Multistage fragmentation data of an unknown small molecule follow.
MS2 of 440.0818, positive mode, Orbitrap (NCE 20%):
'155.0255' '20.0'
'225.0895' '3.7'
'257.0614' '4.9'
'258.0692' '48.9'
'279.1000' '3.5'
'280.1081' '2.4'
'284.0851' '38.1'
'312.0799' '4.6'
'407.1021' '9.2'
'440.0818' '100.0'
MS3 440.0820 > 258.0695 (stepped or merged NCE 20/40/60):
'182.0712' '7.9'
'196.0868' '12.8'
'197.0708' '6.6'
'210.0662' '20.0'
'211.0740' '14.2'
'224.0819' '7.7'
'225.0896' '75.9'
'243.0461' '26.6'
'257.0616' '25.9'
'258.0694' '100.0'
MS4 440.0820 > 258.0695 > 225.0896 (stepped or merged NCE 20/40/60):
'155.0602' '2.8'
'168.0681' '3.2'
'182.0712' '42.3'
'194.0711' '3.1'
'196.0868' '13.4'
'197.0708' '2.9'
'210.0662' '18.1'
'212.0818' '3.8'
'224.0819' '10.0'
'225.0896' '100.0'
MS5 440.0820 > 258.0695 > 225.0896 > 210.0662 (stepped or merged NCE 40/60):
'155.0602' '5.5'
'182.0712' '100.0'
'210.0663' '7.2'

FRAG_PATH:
C22H19ClN3O3S+ -(C9H7ClO2)-> C13H12N3OS+ -(HS)-> C13H11N3O+ -(CH3)-> C12H8N3O+
ADDUCT	[M+H]+
FORMULA	C22H18ClN3O3S
SMILES	O=C(Nc1ccc2c(c1)Sc1ncccc1C(=O)N2C)C(C)Oc1cccc(Cl)c1
